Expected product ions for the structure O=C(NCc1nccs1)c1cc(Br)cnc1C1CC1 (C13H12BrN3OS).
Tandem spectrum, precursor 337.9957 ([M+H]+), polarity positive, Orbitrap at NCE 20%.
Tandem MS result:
[223.9704, 100] <C9H7BrNO+>
[98.0057, 18] <C4H4NS+>
[337.9951, 14] <C13H13BrN3OS+>
[195.9754, 8] <C8H7BrN+>
[116.0163, 4]
